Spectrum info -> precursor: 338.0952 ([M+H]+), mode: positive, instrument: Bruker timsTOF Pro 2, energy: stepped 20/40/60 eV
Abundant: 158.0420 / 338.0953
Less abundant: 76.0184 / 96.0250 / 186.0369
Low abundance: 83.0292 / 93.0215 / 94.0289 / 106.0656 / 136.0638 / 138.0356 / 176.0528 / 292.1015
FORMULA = C15H13F2N3O4
SMILES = CN(C(=O)c1cc(OCC(F)F)ccn1)c1ccc([N+](=O)[O-])cc1
